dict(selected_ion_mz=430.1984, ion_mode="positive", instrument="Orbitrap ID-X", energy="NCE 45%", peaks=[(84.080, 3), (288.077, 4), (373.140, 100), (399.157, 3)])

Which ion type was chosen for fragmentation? [M+H]+. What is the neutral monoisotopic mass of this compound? 429.1913. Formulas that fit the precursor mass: C23H23N7O2 (-0.5 ppm), C17H30F3N3O4S (+0.5 ppm), C18H26F3N7S (-2.6 ppm), C13H30ClFN9O2P (-5.0 ppm); 63 CHNOPSFCl formulas within 5 ppm. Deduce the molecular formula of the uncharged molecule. C23H23N7O2. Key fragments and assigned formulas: 399.157 C22H19N6O2+; 373.140 C20H17N6O2+. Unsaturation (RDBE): 16. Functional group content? tertiary amine, aniline nitrogen, benzene ring, piperazine, pyrazole, pyrimidine. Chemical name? N-(2H-1,3-benzodioxol-5-yl)-6-(4-methylpiperazin-1-yl)-1-phenyl-1H-pyrazolo[3,4-d]pyrimidin-4-amine. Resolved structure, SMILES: CN1CCN(c2nc(Nc3ccc4c(c3)OCO4)c3cnn(-c4ccccc4)c3n2)CC1.
